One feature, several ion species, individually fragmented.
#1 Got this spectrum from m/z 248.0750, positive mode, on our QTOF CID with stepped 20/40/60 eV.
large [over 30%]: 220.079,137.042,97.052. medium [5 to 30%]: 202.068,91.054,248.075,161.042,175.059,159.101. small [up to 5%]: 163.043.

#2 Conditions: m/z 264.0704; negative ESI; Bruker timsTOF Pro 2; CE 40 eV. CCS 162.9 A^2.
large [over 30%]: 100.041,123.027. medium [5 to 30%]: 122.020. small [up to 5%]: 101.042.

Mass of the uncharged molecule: 265.0783 from 248.0750 as [M+H-H2O]+, 265.0777 from 264.0704 as [M-H]-.
Composition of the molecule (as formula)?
C13H15NO3S
Assign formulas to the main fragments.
from the [M+H-H2O]+ precursor, 220.079 C12H14NOS+; 202.068 C12H12NS+; 137.042 C8H9S+; 97.052 C5H7NO+; 91.054 C7H7+
What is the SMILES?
Cc1ccccc1SCC(=O)NC1(C(=O)O)CC1
